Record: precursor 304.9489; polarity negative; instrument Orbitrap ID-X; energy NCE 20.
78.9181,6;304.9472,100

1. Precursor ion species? [M-H]-
2. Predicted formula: C13H8BrClN2
3. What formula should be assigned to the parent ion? C13H7BrClN2-
4. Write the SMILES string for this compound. Clc1ccc2nc(-c3cccc(Br)c3)[nH]c2c1
